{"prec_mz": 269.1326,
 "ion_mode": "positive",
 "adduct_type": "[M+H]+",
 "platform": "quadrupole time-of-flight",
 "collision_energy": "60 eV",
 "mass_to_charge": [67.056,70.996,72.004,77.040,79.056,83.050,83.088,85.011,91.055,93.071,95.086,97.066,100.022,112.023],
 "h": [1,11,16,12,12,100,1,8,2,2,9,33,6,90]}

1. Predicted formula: C13H20N2O2S
2. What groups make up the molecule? amide; thiazole
3. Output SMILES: c1(CNC(=O)C(C)C2CCOCC2)nc(C)cs1
4. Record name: N-[(4-methyl-1,3-thiazol-2-yl)methyl]-2-(oxan-4-yl)propanamide
